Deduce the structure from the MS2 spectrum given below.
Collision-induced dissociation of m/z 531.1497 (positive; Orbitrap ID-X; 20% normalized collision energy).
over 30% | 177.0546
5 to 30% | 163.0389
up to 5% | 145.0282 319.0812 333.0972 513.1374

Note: [M+H]+ assumed; M = 531.1497 - 1.0073 = 530.1424 Da.
Within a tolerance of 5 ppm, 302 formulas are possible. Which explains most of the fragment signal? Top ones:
C26H26O12 0.0 ppm, 100%
C22H22F4N4O7 -0.1 ppm, 100%
C20H19FN10O7 +0.4 ppm, 100%
Rather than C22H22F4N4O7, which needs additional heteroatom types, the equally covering C26H26O12 is selected (0.0 ppm, RDBE 14).
Explained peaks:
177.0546 C10H9O3+, loss of C16H18O9; feruloyl acylium
163.0389 C9H7O3+, loss of C17H20O9; caffeoyl acylium
Fragment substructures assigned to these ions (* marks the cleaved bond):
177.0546 *C(=O)C=Cc1ccc(O)c(OC)c1
163.0389 *C(=O)C=Cc1ccc(O)c(O)c1
Result: 4-Caffeoyl-5-feruloylquinic acid | C26H26O12 | C1C(O)C(OC(=O)C=Cc2ccc(O)c(O)c2)C(OC(=O)C=Cc2ccc(O)c(OC)c2)CC1(O)C(=O)O
Biosynthetic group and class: Shikimates and Phenylpropanoids > Phenylpropanoids (C6-C3)
